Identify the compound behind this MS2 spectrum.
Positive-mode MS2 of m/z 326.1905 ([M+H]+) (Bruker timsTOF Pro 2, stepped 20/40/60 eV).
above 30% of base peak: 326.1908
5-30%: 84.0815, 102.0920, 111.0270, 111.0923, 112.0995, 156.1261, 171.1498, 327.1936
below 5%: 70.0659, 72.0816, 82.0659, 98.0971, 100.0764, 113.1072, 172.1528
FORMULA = C16H27N3O2S
SMILES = CC(O)CN1CCN(CC(=O)NCCc2ccsc2)CC1C
